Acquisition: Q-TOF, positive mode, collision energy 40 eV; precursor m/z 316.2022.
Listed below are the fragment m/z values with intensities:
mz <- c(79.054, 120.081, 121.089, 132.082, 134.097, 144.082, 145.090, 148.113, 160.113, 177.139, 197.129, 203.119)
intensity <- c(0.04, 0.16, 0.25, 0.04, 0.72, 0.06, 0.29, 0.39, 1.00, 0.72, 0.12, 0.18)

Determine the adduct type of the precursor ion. [M+H]+
Neutral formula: C18H25N3O2
SMILES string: CC1CN(C)c2ccccc2CN1C(=O)NC1CC2CCC1O2
Chemical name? 1,3-dimethyl-N-{7-oxabicyclo[2.2.1]heptan-2-yl}-2,3,4,5-tetrahydro-1H-1,4-benzodiazepine-4-carboxamide
